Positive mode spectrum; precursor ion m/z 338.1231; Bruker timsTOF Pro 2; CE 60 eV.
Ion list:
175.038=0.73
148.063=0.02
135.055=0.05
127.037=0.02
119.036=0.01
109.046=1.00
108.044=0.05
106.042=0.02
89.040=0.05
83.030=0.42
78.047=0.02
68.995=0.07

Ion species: [M+H]+. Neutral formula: C15H14F3N5O. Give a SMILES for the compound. CCn1cnc2c(NCc3cccc(OC(F)(F)F)c3)ncnc21.
